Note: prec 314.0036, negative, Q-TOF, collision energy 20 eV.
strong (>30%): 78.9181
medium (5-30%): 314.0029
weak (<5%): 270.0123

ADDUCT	[M-H]-
FORMULA	C12H14BrNO4
PRECURSOR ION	C12H13BrNO4-
SMILES	COCCC(=O)Nc1cc(Br)cc(C(=O)O)c1C
NAME	5-bromo-3-(3-methoxypropanamido)-2-methylbenzoic acid
